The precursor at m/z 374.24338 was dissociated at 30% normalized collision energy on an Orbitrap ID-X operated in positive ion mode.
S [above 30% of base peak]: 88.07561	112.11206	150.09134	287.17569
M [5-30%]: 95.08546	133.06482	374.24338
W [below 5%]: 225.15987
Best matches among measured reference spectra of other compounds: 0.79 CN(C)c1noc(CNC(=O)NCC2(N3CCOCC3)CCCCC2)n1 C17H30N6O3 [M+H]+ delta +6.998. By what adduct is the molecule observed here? [M+H]+. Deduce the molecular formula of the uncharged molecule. C21H31N3O3. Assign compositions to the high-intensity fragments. 287.17569 C17H23N2O2+, 150.09134 C9H12NO+, 133.06482 C9H9O+, 112.11206 C7H14N+, 88.07561 C4H10NO+. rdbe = 8. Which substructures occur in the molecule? tertiary amine, urea, benzene ring, morpholine. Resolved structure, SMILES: c12ccccc1OCC(NC(=O)NCC1(N3CCOCC3)CCCCC1)C2.
